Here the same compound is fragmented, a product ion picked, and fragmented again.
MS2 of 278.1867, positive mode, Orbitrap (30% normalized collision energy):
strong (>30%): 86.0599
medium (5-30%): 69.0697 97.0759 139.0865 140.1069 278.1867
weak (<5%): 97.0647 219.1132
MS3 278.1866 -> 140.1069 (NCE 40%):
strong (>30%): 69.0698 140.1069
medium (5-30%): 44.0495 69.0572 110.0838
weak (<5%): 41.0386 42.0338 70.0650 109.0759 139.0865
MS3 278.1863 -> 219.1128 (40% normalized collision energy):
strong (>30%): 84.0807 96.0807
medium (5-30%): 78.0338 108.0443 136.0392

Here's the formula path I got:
C15H24N3O2+ -(C7H10N2O)-> C8H14NO+
C15H24N3O2+ -(C3H9N)-> C12H15N2O2+
Adduct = [M+H]+
Formula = C15H23N3O2
Smiles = Cc1n[nH]c(C)c1C1COCCN1C(=O)C1CCCC1
